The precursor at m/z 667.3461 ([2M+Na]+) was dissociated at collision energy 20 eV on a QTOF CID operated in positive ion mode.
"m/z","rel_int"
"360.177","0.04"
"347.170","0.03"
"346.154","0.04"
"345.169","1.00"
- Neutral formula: C19H22N4O
- Peak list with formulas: 345.169 C19H22N4NaO+
